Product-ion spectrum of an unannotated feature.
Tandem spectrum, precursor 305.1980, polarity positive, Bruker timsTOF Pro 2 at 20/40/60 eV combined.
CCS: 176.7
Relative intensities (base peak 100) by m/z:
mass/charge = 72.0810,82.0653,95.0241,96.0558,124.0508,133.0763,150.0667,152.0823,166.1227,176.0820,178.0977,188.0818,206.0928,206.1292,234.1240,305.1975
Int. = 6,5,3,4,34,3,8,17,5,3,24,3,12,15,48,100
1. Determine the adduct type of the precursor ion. [M+H]+
2. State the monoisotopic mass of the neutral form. 304.1899
3. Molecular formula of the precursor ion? C16H25N4O2+
4. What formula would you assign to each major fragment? 234.1240 C12H16N3O2+, 178.0977 C9H12N3O+, 124.0508 C5H6N3O+
5. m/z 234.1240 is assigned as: C12H16N3O2+
6. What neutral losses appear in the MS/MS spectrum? C4H9N (pyrrolidine) to 234.1240
7. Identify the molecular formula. C16H24N4O2
8. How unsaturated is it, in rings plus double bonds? 7
9. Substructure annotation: amide, piperidine, pyrrolidine
10. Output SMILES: CCOc1cncc(N2CCC(C(=O)N3CCCC3)CC2)n1
